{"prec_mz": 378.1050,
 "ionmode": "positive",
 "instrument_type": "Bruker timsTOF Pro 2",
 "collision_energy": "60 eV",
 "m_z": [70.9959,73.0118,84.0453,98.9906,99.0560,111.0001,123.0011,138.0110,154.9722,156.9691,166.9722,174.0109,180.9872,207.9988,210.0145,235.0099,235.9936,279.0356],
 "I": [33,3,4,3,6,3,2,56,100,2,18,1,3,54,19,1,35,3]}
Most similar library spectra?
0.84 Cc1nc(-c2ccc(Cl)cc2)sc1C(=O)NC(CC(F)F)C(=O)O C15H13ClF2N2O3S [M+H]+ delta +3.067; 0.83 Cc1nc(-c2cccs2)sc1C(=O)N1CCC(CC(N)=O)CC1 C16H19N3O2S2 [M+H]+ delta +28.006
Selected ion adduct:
[M+H]+
Formula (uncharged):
C18H20ClN3O2S
Assign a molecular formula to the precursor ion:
C18H21ClN3O2S+
Note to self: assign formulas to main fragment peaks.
279.0356 C13H12ClN2OS+; 235.9936 C11H7ClNOS+; 210.0145 C10H9ClNS+; 207.9988 C10H7ClNS+; 99.0560 C4H7N2O+; 84.0453 C4H6NO+
Unsaturation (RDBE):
10
Which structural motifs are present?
amide; lactam; benzene ring; thiazole; aryl chloride
Annotation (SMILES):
Cc1nc(-c2cccc(Cl)c2)sc1C(=O)NC1CCN(C(C)C)C1=O
